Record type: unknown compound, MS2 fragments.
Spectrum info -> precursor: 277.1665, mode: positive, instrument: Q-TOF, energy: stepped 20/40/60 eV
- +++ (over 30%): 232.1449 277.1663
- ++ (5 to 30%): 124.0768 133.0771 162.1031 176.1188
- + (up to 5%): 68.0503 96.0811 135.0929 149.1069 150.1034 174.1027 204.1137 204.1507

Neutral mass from [M+H]+: 277.1665 - 1.0073 = 276.1592 Da.
Within 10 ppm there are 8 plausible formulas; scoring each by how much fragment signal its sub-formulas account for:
C11H21FN4O3 -2.0 ppm, 78%
C14H20N4O2 +2.2 ppm, 100%
C12H25N2O3P -3.8 ppm, 95%
C13H25ClN2O2 -4.5 ppm, 90%
C14H20N4O2 explains the most fragment signal, so it is taken as the formula (+2.2 ppm, 7 rings plus double bonds).
Diagnostic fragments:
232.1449 C13H18N3O+, loss of formamide (or NH3 + CO) (CH3NO)
176.1188 C10H14N3+, loss of C4H7NO2
162.1031 C9H12N3+, loss of C5H9NO2
133.0771 C8H9N2+, loss of C6H12N2O2
Identity: 1-(2-cyclopropyl-6-methylpyrimidin-4-yl)-3-hydroxypiperidine-3-carboxamide, C14H20N4O2, structure C1CC1c1nc(C)cc(N2CCCC(O)(C(N)=O)C2)n1.
